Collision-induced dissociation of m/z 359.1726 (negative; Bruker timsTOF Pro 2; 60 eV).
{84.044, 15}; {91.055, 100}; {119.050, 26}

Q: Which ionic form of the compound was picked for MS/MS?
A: [M+HCOO]-
Q: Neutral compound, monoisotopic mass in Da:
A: 314.1743
Q: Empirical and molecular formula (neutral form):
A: C17H22N4O2
Q: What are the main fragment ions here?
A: 119.050 C8H7O-, 91.055 C7H7-, 84.044 C4H6NO-
Q: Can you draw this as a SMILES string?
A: O=C(NCCn1ccnc1)N1CCOC(Cc2ccccc2)C1
